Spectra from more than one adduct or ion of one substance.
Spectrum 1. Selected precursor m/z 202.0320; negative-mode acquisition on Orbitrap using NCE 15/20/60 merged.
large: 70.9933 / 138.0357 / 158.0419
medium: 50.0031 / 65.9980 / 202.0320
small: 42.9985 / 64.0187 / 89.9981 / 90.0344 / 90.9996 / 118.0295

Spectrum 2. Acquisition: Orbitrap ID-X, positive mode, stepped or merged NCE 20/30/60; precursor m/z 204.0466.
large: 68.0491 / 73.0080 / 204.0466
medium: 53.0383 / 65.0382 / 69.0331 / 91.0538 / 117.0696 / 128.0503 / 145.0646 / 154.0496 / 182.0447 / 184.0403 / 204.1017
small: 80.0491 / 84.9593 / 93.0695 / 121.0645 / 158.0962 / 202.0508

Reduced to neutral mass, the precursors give 203.0393 from 202.0320 as [M-H]-; 203.0393 from 204.0466 as [M+H]+.
formula	C8H7F2NO3
fragments	from the [M+H]+ precursor, 184.0403 C8H7FNO3+, 154.0496 C7H8NO3+, 128.0503 C6H7FNO+, 80.0491 C5H6N+
smiles	FC(F)c1nc(C2CC2)oc1C(=O)O
